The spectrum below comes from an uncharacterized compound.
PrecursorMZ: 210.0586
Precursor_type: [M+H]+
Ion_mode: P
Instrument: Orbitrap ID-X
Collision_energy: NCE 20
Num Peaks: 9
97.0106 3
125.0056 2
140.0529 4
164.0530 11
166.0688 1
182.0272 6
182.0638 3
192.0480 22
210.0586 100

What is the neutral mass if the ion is [M+H]+? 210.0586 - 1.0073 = 209.0513 Da.
Considering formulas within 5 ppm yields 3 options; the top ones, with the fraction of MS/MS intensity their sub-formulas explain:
C8H5F2N5 +0.1 ppm, 11%
C10H11NO2S +1.3 ppm, 100%
C7H12FNO3S -4.2 ppm, 15%
The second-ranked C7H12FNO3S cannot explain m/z 164.0530, whereas C10H11NO2S assigns it as C9H10NS+.
Best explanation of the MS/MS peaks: C10H11NO2S (+1.3 ppm, RDBE 6).
Key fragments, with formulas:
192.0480 C10H10NOS+, loss of water (H2O)
182.0272 C8H8NO2S+, loss of ethylene (C2H4)
164.0530 C9H10NS+, loss of formic acid (or H2O + CO) (CH2O2)
140.0529 C7H10NS+, loss of C3H2O2
Substructures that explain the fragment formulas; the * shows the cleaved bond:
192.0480 *C(=O)c1sc(C2CC2)nc1C1CC1
164.0530 *c1sc(C2CC2)nc1C1CC1
The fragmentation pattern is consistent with O=C(O)c1sc(C2CC2)nc1C1CC1, formula C10H11NO2S.
